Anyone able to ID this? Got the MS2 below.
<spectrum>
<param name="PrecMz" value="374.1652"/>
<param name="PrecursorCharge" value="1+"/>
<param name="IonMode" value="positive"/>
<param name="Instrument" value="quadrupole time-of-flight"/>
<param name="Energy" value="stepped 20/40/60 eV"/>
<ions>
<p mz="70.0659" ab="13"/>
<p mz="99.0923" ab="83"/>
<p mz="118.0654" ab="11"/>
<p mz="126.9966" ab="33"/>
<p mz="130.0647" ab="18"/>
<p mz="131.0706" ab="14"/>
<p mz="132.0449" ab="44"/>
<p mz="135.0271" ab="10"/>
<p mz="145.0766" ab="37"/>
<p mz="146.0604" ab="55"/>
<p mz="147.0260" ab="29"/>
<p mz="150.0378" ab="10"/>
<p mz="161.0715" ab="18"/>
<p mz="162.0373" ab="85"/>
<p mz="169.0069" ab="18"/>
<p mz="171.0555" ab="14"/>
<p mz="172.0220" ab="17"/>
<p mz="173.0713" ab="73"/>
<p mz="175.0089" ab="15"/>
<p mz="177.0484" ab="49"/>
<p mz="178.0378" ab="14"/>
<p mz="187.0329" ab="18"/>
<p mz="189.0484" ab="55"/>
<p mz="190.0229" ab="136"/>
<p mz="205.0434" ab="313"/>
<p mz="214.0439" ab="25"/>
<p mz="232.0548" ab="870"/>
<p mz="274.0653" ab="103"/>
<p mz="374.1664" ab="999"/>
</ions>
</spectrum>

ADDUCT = [M+H]+
FORMULA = C18H23N5O2S
NAME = 2-acetamido-N-{3-[(4-methylpiperazin-1-yl)methyl]phenyl}-1,3-thiazole-4-carboxamide
SMILES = CC(=O)Nc1nc(C(=O)Nc2cccc(CN3CCN(C)CC3)c2)cs1
